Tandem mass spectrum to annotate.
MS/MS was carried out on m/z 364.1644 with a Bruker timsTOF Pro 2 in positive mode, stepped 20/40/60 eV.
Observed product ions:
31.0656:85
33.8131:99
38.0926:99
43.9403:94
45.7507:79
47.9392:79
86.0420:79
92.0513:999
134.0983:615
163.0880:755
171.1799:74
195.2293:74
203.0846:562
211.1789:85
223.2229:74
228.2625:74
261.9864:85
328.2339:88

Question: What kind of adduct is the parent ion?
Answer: [M+Na]+
Question: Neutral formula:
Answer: C19H23N3O3
Question: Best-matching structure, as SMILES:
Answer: CC1CCn2ncc(C(=O)N(Cc3ccccc3)C(C)C(=O)O)c2C1
Question: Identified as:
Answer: 2-(N-benzyl-1-{5-methyl-4H,5H,6H,7H-pyrazolo[1,5-a]pyridin-3-yl}formamido)propanoic acid
